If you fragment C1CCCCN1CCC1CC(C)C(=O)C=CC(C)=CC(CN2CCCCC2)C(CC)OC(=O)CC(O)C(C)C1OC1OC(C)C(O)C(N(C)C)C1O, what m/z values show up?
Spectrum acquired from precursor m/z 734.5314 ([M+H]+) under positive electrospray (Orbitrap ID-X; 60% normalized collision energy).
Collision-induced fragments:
Ion m/z: 55.054; 58.065; 70.065; 73.052; 88.076; 96.081; 98.096; 116.070
Relative intensity: 3; 4; 8; 4; 15; 2; 100; 3
